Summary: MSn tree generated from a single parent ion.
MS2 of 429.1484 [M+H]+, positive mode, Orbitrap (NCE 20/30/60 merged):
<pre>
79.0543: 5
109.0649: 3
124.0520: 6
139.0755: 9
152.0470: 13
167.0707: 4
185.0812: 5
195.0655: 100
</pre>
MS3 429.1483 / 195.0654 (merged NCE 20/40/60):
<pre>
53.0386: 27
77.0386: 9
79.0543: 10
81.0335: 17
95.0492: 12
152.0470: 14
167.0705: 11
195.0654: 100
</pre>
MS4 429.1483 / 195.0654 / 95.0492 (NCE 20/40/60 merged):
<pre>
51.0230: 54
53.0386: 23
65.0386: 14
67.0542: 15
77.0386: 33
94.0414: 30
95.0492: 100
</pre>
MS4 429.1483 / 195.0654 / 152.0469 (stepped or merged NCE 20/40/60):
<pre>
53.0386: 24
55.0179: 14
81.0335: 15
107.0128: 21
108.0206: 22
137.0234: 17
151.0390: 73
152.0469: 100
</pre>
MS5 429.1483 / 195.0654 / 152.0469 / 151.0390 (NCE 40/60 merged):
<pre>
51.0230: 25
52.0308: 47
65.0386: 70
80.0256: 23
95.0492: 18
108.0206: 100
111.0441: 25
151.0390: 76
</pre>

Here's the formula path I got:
C22H25N2O5S+, minus C12H14N2OS gives C10H11O4+, minus C2H3O gives C8H8O3+, minus H gives C8H7O3+
1. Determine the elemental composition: C22H24N2O5S
2. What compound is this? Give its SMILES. COCCN(C(=O)c1cc(OC)c(OC)c(OC)c1)c1nc(-c2ccccc2)cs1
3. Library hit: Eact
